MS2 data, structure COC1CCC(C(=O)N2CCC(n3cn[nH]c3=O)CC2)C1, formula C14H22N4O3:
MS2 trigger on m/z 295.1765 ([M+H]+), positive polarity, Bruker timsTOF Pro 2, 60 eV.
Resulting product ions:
# ABUNDANT (30-100%)
67.0545	84.0805
# LESS ABUNDANT (5-30%)
65.0386	77.0400	94.0417	109.0648
# LOW ABUNDANCE (0-5%)
82.0635	86.0365	95.0494	152.0839
Ion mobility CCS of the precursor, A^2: 166.8
